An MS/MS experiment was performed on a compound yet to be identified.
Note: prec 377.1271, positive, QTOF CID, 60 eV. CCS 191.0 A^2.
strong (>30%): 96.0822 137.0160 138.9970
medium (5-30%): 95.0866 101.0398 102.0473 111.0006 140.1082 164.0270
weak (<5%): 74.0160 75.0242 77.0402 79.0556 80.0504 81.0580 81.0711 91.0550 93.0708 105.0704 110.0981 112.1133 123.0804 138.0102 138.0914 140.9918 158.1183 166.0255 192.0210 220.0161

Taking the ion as [M+H]+, the neutral mass is 377.1271 - 1.0073 = 376.1198 Da.
130 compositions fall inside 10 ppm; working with C19H21ClN2O4 (+2.2 ppm; RDBE 10).
Observed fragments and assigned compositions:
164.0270 C9H7ClN+, loss of C10H15NO4
140.1082 C8H14NO+, loss of C11H8ClNO3
111.0006 C6H4Cl+, loss of C13H18N2O4
96.0822 C6H10N+, loss of C13H12ClNO4
95.0866 C7H11+, loss of C12H11ClN2O4
81.0711 C6H9+, loss of C13H13ClN2O4
79.0556 C6H7+, loss of C13H15ClN2O4
Give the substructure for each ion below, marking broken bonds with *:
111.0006 *c1ccc(Cl)cc1
96.0822 *CC1CCCN(*)C1
79.0556 *c1ccc(*)cc1
Annotation: O=C(O)CCC1CCCN(C(=O)Cc2coc(-c3ccc(Cl)cc3)n2)C1, C19H21ClN2O4
